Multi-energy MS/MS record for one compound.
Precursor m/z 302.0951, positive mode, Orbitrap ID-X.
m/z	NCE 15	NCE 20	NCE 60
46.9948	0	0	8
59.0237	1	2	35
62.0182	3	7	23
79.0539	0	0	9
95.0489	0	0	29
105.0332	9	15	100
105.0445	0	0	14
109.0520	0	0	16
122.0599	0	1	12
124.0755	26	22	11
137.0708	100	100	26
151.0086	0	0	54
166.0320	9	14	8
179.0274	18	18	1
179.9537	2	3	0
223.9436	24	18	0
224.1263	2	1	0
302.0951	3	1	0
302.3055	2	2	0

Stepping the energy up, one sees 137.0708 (C7H9N2O+) lose its lead to 105.0332 (C7H5O+).
Q: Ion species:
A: [M+H]+
Q: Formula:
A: C15H15N3O2S
Q: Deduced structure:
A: COc1ccccc1NC(=S)NNC(=O)c1ccccc1
